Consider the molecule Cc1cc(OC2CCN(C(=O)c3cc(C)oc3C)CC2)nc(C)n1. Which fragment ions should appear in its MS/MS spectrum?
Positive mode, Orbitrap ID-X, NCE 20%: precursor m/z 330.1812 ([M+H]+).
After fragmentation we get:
330.1817 2 C18H24N3O3+
247.1074 19
206.1173 100 C12H16NO2+
125.0703 40 C6H9N2O+
123.0435 88 C7H7O2+
110.0596 4 C6H8NO+
